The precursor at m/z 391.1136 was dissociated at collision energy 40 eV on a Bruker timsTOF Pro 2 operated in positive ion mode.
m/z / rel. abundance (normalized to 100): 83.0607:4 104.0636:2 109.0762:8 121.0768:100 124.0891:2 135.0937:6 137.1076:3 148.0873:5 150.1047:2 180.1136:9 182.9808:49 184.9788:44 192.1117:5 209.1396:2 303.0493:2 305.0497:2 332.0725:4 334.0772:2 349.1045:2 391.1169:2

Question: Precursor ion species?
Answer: [M+H]+
Question: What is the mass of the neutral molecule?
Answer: 390.1055
Question: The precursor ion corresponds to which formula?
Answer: C18H24BrN4O+
Question: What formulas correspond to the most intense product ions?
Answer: 182.9808 C8H8Br+; 180.1136 C9H14N3O+; 135.0937 C8H11N2+; 121.0768 C7H9N2+; 109.0762 C6H9N2+
Question: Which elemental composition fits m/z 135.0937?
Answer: C8H11N2+
Question: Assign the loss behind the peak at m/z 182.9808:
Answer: C10H16N4O
Question: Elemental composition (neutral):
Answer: C18H23BrN4O
Question: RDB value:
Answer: 9
Question: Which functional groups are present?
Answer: amide, tertiary amine, benzene ring, pyrrolidine, imidazole, aryl bromide
Question: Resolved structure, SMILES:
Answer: CC(=O)NC1CN(Cc2ccc(C)c(Br)c2)CC1c1nccn1C
